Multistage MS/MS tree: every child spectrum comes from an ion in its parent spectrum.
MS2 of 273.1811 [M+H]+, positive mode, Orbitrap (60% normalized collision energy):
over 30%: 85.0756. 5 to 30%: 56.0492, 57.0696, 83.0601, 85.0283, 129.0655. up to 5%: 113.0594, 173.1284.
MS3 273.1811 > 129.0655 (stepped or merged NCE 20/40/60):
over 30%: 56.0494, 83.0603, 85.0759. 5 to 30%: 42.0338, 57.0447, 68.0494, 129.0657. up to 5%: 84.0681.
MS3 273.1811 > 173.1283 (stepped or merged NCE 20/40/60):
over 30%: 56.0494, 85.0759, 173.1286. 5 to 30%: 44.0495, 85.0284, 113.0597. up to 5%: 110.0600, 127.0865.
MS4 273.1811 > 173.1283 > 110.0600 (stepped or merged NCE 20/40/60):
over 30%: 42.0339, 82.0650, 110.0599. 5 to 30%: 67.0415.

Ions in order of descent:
C13H25N2O4+ -(C8H16O2)-> C5H9N2O2+
C13H25N2O4+ -(C5H8O2)-> C8H17N2O2+ -(C2H9NO)-> C6H8NO+
Give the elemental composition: C13H24N2O4. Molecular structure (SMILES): CCOC(=O)CC1CN(C(=O)OC(C)(C)C)CCN1.
